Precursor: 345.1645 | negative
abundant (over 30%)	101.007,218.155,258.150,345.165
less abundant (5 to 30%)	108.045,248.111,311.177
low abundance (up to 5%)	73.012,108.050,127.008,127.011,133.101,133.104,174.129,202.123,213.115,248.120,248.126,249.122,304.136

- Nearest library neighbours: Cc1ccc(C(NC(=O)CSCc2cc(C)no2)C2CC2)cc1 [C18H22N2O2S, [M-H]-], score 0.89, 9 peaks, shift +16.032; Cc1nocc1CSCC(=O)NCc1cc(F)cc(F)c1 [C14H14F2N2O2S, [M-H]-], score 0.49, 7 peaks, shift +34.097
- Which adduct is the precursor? [M-H]-
- Composition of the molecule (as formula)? C19H26N2O2S
- Structural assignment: Cc1cc(CSCC(=O)NC(C)c2ccc(CC(C)C)cc2)on1
- Instrument: Bruker timsTOF Pro 2
- Collision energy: 20/40/60 eV combined
- CCS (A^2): 191.9
